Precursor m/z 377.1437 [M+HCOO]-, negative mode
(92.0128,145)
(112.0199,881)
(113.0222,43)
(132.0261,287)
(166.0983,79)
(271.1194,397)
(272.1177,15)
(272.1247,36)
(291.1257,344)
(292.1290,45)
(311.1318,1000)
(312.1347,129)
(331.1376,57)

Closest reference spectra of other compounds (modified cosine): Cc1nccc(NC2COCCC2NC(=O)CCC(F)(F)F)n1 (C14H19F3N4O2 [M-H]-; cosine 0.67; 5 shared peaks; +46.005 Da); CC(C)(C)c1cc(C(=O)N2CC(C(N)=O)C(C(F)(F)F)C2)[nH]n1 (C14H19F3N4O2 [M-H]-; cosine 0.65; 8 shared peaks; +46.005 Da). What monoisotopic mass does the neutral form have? 332.1460. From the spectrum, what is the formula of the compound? C14H19F3N4O2. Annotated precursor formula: C15H20F3N4O4-. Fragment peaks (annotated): 331.1376 C14H18F3N4O2-, 311.1318 C14H17F2N4O2-, 291.1257 C14H16FN4O2-, 271.1194 C14H15N4O2-, 166.0983 C8H12N3O-, 132.0261 C5H4F2NO-, 112.0199 C5H3FNO-, 92.0128 C5H2NO-. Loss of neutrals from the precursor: CH2O2 (formic acid from the adduct) to 331.1376. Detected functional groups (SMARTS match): amide; pyrrolidine; trifluoromethyl. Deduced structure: C(Oc1cncc(N2CC(C(N)=O)C(C(F)(F)F)C2)n1)C(C)C. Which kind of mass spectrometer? Bruker timsTOF Pro 2. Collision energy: 20 eV. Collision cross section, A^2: 196.3.
